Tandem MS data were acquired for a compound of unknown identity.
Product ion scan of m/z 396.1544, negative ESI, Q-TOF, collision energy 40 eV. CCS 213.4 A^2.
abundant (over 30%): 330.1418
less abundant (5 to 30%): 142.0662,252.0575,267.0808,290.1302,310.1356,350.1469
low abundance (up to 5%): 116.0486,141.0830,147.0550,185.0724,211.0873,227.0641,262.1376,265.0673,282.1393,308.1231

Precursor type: [M+HCOO]-
Give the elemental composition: C18H20F3N3O
Compound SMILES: N#CC1(c2ccc(C(=O)NC3CCCN(CC(F)(F)F)C3)cc2)CC1
